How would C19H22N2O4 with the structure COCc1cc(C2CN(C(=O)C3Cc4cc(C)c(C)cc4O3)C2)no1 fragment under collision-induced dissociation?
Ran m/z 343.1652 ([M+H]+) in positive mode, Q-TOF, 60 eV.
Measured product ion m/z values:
77.0398 : 4 C6H5+, 79.0553 : 3 C6H7+, 91.0553 : 34 C7H7+, 93.0709 : 4 C7H9+, 103.0551 : 7 C8H7+, 104.0629 : 8 C8H8+, 115.0550 : 6 C9H7+, 117.0709 : 10 C9H9+, 119.0866 : 100 C9H11+, 132.0579 : 4 C9H8O+
140.0714 : 4 C7H10NO2+, 147.0813 : 7 C10H11O+
